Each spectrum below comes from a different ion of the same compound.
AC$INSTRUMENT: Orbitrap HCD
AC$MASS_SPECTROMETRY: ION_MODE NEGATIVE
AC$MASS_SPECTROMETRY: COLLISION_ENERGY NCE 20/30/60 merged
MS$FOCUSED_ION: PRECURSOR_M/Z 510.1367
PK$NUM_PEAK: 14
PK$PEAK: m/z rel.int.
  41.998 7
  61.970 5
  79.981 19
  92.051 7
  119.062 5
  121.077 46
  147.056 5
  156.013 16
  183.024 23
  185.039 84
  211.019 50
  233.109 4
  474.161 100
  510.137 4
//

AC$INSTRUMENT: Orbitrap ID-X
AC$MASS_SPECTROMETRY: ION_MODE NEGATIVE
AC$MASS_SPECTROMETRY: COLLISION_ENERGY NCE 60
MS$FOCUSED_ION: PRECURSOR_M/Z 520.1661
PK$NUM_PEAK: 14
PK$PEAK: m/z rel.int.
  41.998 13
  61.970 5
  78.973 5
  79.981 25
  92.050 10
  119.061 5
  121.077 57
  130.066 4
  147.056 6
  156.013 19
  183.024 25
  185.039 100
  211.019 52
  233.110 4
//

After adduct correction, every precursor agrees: 475.1673 from 510.1367 as [M+Cl]-, 475.1679 from 520.1661 as [M+HCOO]-.
- So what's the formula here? C25H25N5O3S
- What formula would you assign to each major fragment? from the [M+HCOO]- precursor, 185.039 C7H9N2O2S-, 183.024 C7H7N2O2S-, 156.013 C6H6NO2S-, 121.077 C7H9N2-, 79.981 H2NO2S-
- Output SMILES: NS(=O)(=O)c1cccc(CNC(=O)NCc2cn(Cc3ccccc3)nc2-c2ccccc2)c1
